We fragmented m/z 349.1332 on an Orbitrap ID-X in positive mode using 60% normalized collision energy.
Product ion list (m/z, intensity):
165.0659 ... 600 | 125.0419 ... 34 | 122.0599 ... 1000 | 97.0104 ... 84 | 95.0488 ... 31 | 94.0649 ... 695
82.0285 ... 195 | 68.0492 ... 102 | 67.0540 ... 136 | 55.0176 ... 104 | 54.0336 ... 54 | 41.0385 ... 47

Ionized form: [M+H]+
Write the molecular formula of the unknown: C16H20N4O3S
Candidate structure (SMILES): CC(Cc1ccsc1)NC(=O)NCc1cn(C2CC2)c(=O)[nH]c1=O
